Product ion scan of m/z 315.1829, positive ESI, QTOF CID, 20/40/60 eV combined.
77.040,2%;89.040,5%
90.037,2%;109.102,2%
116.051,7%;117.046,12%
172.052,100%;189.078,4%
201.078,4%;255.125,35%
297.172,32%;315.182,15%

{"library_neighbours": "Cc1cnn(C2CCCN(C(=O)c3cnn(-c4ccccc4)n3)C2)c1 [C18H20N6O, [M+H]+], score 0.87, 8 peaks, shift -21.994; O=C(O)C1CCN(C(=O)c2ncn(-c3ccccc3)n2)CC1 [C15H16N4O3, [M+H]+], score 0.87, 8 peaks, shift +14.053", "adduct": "[M+H]+", "formula": "C17H22N4O2", "fragments": "297.172 C17H21N4O+, 255.125 C14H15N4O+, 201.078 C10H9N4O+, 189.078 C9H9N4O+, 172.052 C9H6N3O+", "smiles": "CC(O)CC1CCCCN1C(=O)c1cnn(-c2ccccc2)n1"}
